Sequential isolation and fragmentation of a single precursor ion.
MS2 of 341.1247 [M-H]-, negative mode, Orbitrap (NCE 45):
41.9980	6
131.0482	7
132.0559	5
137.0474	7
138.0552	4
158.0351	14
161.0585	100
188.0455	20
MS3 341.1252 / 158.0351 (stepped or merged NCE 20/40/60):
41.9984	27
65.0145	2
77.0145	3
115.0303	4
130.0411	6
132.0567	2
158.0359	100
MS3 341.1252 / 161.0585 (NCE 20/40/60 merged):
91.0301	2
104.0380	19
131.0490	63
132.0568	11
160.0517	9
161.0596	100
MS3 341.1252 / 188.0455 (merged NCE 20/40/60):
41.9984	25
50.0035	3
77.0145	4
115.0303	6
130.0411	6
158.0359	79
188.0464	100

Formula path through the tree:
C17H17N4O4-, minus C9H13NO3 gives C8H4N3O-
C17H17N4O4-, minus C9H10NO3 gives C8H7N3O-
C17H17N4O4-, minus C8H11NO2 gives C9H6N3O2-
- Write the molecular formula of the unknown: C17H18N4O4
- What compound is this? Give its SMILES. Cc1cc(=O)c(OCC(=O)Nc2ccc3nc(CO)[nH]c3c2)cn1C
